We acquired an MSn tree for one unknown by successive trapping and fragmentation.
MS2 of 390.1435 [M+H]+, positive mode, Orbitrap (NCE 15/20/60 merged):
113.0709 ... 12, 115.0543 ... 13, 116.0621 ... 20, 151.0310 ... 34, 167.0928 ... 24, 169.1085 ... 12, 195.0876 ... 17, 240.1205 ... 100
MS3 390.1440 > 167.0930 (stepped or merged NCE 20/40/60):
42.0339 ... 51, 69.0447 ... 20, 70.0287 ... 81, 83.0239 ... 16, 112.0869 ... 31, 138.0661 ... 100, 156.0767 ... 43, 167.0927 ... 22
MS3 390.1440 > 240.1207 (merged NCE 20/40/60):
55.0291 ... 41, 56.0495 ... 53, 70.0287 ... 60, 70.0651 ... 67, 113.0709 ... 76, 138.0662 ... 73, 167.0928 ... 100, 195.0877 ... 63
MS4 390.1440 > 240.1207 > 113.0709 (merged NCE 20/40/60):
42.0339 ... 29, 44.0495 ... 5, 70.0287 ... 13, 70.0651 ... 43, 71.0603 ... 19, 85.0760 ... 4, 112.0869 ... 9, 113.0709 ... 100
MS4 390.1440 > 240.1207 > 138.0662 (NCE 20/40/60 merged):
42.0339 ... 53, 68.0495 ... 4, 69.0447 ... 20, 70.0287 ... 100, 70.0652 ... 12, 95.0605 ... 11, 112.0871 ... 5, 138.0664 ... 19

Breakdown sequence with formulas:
C17H21ClN7O2+ -(C10H10ClN3O)-> C7H11N4O+
C17H21ClN7O2+ -(C9H7Cl)-> C8H14N7O2+ -(C3H5N5O)-> C5H9N2O+
C17H21ClN7O2+ -(C9H7Cl)-> C8H14N7O2+ -(C2H6N4O)-> C6H8N3O+
Formula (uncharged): C17H20ClN7O2. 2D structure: O=C(Cn1cnnn1)N1CCN(C(=O)NC2CCc3c(Cl)cccc32)CC1.
